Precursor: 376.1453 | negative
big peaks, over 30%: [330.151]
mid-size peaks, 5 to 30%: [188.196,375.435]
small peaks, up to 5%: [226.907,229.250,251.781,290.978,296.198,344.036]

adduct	[M-H]-
neutral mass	377.1522
formula	C17H23N5O3S
smiles	O=C(NCCCn1cncn1)c1cccc(S(=O)(=O)N2CCCCC2)c1
instrument	Bruker timsTOF Pro 2
collision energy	20 eV
ccs	196.6
